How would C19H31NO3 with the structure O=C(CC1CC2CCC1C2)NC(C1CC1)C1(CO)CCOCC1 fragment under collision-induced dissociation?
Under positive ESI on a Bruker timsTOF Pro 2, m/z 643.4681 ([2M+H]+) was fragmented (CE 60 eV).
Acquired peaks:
strong (>30%): 154.123 [C9H16NO+] 322.239 [C19H32NO3+]
medium (5-30%): 79.055 [C6H7+] 81.070 [C6H9+] 83.049 [C5H7O+] 93.071 [C7H9+] 95.086 [C7H11+] 105.070 [C8H9+] 107.086 [C8H11+] 109.102 [C8H13+] 121.102 [C9H13+] 125.097 [C8H13O+] 133.103 [C10H13+] 139.112 [C9H15O+] 151.112 [C10H15O+] 169.123 [C10H17O2+] 186.150 [C10H20NO2+] 304.228 [C19H30NO2+]
CCS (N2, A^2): 257.6
